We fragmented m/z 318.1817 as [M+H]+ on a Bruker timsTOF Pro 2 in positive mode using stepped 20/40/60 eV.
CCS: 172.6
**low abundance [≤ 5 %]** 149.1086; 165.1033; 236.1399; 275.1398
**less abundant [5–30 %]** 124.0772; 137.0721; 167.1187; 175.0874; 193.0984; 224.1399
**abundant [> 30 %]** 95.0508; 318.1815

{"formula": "C17H23N3O3", "name": "(2R,3R)-N-methyl-2-(1-methyl-1H-pyrazol-5-yl)-N-[(5-methylfuran-2-yl)methyl]oxane-3-carboxamide", "smiles": "Cc1ccc(CN(C)C(=O)C2CCCOC2c2ccnn2C)o1"}
